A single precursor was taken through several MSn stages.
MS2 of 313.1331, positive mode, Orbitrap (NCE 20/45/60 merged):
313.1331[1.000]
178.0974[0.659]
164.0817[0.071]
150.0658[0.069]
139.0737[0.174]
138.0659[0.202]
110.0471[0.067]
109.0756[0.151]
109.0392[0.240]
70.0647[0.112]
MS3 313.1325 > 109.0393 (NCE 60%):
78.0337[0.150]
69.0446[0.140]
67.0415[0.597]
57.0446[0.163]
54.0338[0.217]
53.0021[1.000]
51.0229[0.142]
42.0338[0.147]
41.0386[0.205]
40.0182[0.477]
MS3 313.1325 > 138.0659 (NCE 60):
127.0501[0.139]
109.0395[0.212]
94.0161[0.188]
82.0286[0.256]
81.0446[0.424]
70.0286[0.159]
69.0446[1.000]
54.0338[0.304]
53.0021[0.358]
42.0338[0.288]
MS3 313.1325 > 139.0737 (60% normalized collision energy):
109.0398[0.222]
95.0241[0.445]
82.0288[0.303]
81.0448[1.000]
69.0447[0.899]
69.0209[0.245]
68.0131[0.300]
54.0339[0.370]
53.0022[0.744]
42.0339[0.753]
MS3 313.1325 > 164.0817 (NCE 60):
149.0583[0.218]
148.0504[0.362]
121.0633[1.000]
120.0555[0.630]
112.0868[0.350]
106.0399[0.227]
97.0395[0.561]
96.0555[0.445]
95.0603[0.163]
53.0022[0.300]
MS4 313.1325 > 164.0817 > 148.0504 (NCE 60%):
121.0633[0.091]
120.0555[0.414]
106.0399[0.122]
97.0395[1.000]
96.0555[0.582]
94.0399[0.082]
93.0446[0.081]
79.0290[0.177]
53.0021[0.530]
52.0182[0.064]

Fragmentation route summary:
C13H21N4O3S+ -(C8H16N2O2S)-> C5H5N2O+
C13H21N4O3S+ -(C7H13NO2S)-> C6H8N3O+
C13H21N4O3S+ -(C7H12NO2S)-> C6H9N3O+
C13H21N4O3S+ -(C5H11NO2S)-> C8H10N3O+ -(CH4)-> C7H6N3O+
Q: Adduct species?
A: [M+H]+
Q: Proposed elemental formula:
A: C13H20N4O3S
Q: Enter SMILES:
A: COc1ccnc(N2CCC(N(C)S(=O)(=O)C3CC3)C2)n1
Q: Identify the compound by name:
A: N-[1-(4-methoxypyrimidin-2-yl)pyrrolidin-3-yl]-N-methylcyclopropanesulfonamide
